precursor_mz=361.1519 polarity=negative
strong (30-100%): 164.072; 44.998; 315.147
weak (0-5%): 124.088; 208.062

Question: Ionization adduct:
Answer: [M+HCOO]-
Question: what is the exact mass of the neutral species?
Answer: 316.1535
Question: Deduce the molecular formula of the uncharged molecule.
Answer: C16H20N4O3
Question: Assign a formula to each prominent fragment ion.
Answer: 315.147 C16H19N4O3-, 164.072 C9H10NO2-
Question: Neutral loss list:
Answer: CH2O2 (formic acid from the adduct) to 315.147
Question: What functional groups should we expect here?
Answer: urea, benzene ring, pyrazole
Question: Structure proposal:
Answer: CCc1nn(C)cc1NC(=O)Nc1ccc2c(c1)OC(C)(C)O2
Question: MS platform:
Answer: Orbitrap ID-X
Question: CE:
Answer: NCE 20%
